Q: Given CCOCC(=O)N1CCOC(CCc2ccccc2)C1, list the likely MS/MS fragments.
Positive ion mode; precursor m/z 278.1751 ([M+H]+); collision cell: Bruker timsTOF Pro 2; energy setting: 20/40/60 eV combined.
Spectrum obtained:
	mz: 278.1758 RelativeIntensity: 100
	mz: 260.1651 RelativeIntensity: 5
	mz: 250.1805 RelativeIntensity: 6
	mz: 206.1518 RelativeIntensity: 6
	mz: 204.1394 RelativeIntensity: 80
	mz: 192.1391 RelativeIntensity: 13
	mz: 174.1279 RelativeIntensity: 6
	mz: 148.0973 RelativeIntensity: 12
	mz: 131.0860 RelativeIntensity: 62
	mz: 130.0866 RelativeIntensity: 7
	mz: 129.0702 RelativeIntensity: 10
	mz: 128.0624 RelativeIntensity: 6
	mz: 116.0625 RelativeIntensity: 11
	mz: 115.0546 RelativeIntensity: 7
	mz: 105.0700 RelativeIntensity: 10
	mz: 103.0547 RelativeIntensity: 4
	mz: 100.0758 RelativeIntensity: 4
	mz: 91.0545 RelativeIntensity: 55
	mz: 86.0603 RelativeIntensity: 6
	mz: 74.0602 RelativeIntensity: 7
Collision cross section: 160.9
